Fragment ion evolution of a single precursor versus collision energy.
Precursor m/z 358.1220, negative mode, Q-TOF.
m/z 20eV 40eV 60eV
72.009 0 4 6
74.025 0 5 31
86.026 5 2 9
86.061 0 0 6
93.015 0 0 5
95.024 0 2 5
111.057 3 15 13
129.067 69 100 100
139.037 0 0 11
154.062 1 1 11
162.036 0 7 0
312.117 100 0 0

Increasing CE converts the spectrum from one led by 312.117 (C14H16F2N3O3-) to one led by 129.067 (C5H9N2O2-).
Q: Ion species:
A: [M+HCOO]-
Q: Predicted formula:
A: C14H17F2N3O3
Q: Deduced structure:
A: Fc1cccc(C(C)NC(=O)N2CCOC(C(N)=O)C2)c1F
